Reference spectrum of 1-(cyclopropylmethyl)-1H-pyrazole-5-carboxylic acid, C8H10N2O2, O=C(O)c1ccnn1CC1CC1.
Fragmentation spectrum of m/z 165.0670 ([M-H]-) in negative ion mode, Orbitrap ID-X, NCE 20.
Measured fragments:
67.030(100) (C3H3N2-)
94.066(24)
121.077(14) (C7H9N2-)
165.067(6) (C8H9N2O2-)
